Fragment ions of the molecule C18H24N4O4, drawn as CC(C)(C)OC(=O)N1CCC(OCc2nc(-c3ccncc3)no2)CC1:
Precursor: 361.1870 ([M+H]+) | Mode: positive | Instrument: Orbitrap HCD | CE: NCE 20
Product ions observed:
Abundant [above 30% of base peak]: 261.1351 [C13H17N4O2+]	305.1252 [C14H17N4O4+] | Less abundant [5-30%]: 84.0807 [C5H10N+]	178.0614 [C8H8N3O2+]	287.1147 [C14H15N4O3+] | Low abundance [below 5%]: 110.0601 [C6H8NO+]	128.0705 [C6H10NO2+]
